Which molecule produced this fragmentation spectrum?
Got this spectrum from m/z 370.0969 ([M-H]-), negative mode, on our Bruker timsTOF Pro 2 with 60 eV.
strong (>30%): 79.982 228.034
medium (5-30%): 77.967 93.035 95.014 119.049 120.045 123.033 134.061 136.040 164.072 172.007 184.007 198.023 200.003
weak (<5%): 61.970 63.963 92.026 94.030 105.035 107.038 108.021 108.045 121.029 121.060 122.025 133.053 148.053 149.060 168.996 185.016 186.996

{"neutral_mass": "371.1039", "formula": "C16H21NO7S", "smiles": "O=C(O)C1(CNS(=O)(=O)c2ccc3c(c2)OCCCO3)CCOCC1"}
